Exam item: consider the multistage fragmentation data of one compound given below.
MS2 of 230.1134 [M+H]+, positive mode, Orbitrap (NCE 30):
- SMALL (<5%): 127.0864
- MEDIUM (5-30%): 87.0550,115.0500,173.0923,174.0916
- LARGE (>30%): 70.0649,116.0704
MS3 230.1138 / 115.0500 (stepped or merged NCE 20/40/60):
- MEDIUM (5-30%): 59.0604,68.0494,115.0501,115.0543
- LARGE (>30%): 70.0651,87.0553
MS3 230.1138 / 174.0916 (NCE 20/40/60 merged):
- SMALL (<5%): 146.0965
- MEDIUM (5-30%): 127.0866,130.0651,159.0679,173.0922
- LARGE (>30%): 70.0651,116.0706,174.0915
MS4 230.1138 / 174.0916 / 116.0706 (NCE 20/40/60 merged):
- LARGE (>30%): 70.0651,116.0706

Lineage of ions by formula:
C9H16N3O4+, minus C5H9NO2 gives C4H7N2O2+
1. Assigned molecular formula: C9H15N3O4
2. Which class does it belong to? Carboxylic acids and derivatives / Amino acids, peptides, and analogues
3. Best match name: H-Gly-Gly-Pro-OH
4. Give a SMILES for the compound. NCC(=O)NCC(=O)N1CCCC1C(=O)O
